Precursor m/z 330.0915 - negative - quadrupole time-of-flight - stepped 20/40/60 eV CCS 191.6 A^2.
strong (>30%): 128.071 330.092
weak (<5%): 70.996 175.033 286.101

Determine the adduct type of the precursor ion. [M-H]-
MONOISOTOPIC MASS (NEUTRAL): 331.0991
State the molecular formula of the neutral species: C16H17N3O3S
RDB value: 10
What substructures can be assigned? carboxylic acid, amide, pyridine, pyrrolidine, thiazole
Enter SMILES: C1(C)(C(=O)O)CCN(C(=O)Cc2csc(-c3cccnc3)n2)C1
